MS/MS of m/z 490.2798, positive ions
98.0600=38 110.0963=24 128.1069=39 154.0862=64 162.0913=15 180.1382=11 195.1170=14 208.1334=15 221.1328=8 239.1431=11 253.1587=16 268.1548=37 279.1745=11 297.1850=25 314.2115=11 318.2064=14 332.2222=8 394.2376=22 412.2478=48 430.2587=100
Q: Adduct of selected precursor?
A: [M+H-H2O]+
Q: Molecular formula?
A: C27H41NO8
Q: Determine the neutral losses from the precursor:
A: C2H4O2 (acetic acid) to 430.2587
Q: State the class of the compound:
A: Lipids and lipid-like molecules / Fatty Acyls
Q: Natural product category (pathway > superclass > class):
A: Fatty acids > Fatty amides > N-acyl amines
Q: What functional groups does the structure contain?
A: ester; amide; alcohol; epoxide
Q: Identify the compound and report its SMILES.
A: C1C(C)C(CC=C(C)C=CC2OC(C)(O)CC3(CO3)C2O)OC(C)C1NC(=O)C=CC(C)OC(C)=O
Q: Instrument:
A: Orbitrap ID-X
Q: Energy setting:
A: NCE 20
